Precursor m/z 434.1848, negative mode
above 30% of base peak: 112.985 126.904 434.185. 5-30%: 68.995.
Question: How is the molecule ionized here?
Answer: [M+Cl]-
Question: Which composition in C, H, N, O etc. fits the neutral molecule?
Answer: C22H29N3O4
Question: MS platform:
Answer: Orbitrap ID-X
Question: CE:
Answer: stepped or merged NCE 15/20/60
